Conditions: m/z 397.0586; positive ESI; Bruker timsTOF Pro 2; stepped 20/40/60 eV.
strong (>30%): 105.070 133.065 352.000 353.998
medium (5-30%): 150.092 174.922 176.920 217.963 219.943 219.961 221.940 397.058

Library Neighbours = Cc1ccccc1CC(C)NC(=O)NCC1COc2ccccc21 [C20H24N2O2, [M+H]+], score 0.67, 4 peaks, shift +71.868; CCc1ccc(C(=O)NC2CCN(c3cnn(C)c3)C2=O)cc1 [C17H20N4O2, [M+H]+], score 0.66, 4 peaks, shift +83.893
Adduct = [M+H]+
Formula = C17H21BrN2O2S
Groups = amide, tertiary amine, benzene ring, thiophene, aryl bromide
Smiles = Cc1ccc(OCCNC(=O)C(c2cc(Br)cs2)N(C)C)cc1
Name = 2-(4-bromothiophen-2-yl)-2-(dimethylamino)-N-[2-(4-methylphenoxy)ethyl]acetamide
